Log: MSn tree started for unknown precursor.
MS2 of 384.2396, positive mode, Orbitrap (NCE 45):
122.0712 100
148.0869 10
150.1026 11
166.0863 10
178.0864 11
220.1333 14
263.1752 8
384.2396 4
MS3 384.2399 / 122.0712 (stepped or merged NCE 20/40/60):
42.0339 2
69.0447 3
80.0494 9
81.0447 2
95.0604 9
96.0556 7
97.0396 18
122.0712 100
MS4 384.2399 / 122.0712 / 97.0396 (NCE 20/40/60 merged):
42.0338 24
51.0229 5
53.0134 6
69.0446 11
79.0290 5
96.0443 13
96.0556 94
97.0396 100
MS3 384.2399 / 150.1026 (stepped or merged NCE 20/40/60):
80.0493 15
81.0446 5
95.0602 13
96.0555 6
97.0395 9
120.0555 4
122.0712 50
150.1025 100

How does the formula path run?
C21H30N5O2+, minus C15H22N2O2 gives C6H8N3+
C21H30N5O2+, minus C13H18N2O2 gives C8H12N3+
adduct	[M+H]+
formula	C21H29N5O2
smiles	C1CN(CCCCN2C(=O)C3C4CCC(C4)C3C2=O)CCN1c1ncccn1
name	Tandospirone
